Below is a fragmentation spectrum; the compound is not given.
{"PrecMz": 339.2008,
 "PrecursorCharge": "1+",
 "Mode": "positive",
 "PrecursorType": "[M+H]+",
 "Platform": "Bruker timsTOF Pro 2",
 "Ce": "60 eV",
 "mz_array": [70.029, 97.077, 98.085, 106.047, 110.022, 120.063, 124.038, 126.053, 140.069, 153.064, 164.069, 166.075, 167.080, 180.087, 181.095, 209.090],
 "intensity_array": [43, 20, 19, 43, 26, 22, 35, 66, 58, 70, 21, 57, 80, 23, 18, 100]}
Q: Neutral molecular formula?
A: C14H25F3N4O2
Q: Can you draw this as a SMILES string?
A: CC1CN(C(=O)NCC(=O)NC(C)(C)C)CCN1CC(F)(F)F
Q: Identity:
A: N-tert-butyl-2-{[3-methyl-4-(2,2,2-trifluoroethyl)piperazine-1-carbonyl]amino}acetamide
